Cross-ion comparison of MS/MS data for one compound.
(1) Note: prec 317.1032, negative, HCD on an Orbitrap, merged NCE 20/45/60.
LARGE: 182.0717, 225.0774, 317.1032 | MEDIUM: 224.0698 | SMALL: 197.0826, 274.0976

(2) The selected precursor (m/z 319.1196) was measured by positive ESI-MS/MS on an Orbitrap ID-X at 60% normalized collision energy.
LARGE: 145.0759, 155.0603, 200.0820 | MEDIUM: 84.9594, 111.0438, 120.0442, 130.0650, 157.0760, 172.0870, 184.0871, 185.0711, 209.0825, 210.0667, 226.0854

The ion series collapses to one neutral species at 318.1105 from 317.1032 as [M-H]-, 318.1123 from 319.1196 as [M+H]+.
Q: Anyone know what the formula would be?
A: C18H14N4O2
Q: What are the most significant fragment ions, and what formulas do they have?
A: from the [M+H]+ precursor, 210.0667 C12H8N3O+; 209.0825 C12H9N4+; 200.0820 C11H10N3O+; 184.0871 C11H10N3+; 111.0438 C6H7O2+
Q: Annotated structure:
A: Nc1cccc(-c2cc3c(Oc4cccc(O)c4)ncnc3[nH]2)c1
